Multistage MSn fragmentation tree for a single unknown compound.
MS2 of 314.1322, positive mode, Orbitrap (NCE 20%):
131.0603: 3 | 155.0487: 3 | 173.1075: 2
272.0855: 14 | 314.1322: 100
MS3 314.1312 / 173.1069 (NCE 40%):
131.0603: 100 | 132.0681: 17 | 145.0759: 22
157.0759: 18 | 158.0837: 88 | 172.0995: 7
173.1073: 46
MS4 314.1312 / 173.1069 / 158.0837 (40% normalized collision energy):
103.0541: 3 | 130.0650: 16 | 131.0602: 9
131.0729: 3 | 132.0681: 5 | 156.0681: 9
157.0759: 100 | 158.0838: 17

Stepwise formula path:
C17H20N3OS+, minus C6H7NOS gives C11H13N2+, minus CH3 gives C10H10N2+
ADDUCT	[M+H]+
FORMULA	C17H19N3OS
SMILES	Cc1ccc(C(=O)NCc2ccc3c(c2)ncn3C(C)C)s1
NAME	5-METHYL-N-{[1-(PROPAN-2-YL)-1H-1,3-BENZODIAZOL-5-YL]METHYL}THIOPHENE-2-CARBOXAMIDE
